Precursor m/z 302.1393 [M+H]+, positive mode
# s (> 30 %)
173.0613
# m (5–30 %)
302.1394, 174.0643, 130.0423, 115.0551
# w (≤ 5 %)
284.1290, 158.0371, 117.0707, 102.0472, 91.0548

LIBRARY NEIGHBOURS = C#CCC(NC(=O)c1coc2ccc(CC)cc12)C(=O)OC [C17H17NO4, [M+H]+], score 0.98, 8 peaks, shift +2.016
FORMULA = C17H19NO4
FRAGMENTS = 173.0613 C11H9O2+, 130.0423 C9H6O+, 115.0551 C9H7+
DIAGNOSTIC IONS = 91.0548 = benzyl/tropylium
SMILES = CCc1ccc2occ(C(=O)N3CCCC(C(=O)O)C3)c2c1
INSTRUMENT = Bruker timsTOF Pro 2
COLLISION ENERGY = 20/40/60 eV combined
CCS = 170.9
